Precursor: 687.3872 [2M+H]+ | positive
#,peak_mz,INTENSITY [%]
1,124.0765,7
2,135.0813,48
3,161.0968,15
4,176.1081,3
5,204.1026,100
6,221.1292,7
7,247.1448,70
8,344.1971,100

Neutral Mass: 343.1896
Formula: C19H25N3O3
Precursor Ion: C38H51N6O6+
Smiles: c1(C)onc(C)c1C(C)NC(=O)N1CCCc2cc(OC)ccc2C1
Instrument: Bruker timsTOF Pro 2
Collision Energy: 20/40/60 eV combined
Ccs: 251.3
